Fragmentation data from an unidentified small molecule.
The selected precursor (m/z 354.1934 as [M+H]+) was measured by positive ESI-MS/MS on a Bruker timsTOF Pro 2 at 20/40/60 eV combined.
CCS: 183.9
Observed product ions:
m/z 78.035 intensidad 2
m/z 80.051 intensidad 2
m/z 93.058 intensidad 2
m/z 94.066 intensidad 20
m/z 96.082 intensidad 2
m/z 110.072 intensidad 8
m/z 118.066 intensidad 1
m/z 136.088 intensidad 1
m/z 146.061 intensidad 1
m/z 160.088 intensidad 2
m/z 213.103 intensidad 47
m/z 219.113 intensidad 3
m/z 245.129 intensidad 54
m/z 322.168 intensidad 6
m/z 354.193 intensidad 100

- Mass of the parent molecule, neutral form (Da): 353.1852
- What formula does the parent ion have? C19H24N5O2+
- Which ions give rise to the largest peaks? 322.168 C18H20N5O+; 245.129 C14H17N2O2+; 219.113 C12H15N2O2+; 213.103 C13H13N2O+; 110.072 C5H8N3+; 94.066 C6H8N+
- Determine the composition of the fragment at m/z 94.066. C6H8N+
- Neutral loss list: CH4O (methanol) to 322.168
- Which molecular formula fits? C19H23N5O2
- how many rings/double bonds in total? 11
- Which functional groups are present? methoxy, tertiary amine, nitrile, benzene ring, pyrrolidine
- Inferred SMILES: COC1CC(c2nc(C3CC3)n[nH]2)N(CCOc2cccc(C#N)c2)C1
